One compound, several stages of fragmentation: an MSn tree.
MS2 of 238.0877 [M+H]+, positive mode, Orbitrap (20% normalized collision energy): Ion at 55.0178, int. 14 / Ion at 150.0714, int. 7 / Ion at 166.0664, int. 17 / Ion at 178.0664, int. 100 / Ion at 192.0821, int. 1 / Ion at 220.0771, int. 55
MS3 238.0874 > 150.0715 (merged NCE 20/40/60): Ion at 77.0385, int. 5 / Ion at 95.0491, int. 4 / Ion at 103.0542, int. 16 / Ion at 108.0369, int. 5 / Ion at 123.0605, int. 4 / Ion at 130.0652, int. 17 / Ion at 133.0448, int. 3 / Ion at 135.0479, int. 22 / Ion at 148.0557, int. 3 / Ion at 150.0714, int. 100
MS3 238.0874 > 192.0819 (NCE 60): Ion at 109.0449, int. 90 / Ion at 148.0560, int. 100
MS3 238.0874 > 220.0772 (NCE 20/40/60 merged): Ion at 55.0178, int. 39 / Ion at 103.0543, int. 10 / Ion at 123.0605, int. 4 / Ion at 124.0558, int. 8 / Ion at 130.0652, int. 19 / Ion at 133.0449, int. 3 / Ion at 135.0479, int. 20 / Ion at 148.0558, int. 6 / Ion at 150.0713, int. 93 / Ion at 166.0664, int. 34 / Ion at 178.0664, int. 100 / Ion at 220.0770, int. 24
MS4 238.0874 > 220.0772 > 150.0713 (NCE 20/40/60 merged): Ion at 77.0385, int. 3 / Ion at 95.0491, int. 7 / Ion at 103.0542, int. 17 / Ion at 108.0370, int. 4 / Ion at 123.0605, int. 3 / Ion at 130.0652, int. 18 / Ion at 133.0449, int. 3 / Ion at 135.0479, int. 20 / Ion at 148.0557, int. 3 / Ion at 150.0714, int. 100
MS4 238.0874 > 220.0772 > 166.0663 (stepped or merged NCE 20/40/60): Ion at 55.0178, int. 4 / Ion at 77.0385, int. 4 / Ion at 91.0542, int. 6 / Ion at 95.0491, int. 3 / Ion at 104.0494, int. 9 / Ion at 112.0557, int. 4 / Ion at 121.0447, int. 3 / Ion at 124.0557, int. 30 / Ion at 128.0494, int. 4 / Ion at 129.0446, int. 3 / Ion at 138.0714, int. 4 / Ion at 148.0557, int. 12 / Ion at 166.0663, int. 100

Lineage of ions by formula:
C12H13FNO3+ -(C3H4O3)-> C9H9FN+
C12H13FNO3+ -(CH2O2)-> C11H11FNO+
C12H13FNO3+ -(H2O)-> C12H11FNO2+ -(C3H2O2)-> C9H9FN+
C12H13FNO3+ -(H2O)-> C12H11FNO2+ -(C3H2O)-> C9H9FNO+
Assigned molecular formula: C12H12FNO3
Suggested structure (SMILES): O=C(O)CCN1C(=O)CCc2cc(F)ccc21
